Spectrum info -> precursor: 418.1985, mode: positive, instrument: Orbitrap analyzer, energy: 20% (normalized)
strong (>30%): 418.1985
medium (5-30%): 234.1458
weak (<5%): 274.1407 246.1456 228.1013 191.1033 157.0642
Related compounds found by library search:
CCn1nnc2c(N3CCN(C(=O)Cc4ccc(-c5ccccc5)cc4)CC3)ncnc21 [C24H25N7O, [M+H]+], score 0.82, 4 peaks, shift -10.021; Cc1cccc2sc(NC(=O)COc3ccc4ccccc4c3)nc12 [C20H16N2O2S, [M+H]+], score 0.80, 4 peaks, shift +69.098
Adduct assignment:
[M+H]+
Neutral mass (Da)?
417.1913
Anyone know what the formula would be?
C22H23N7O2
Proposed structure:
CCn1nnc2c(N3CCN(C(=O)COc4ccc5ccccc5c4)CC3)ncnc21
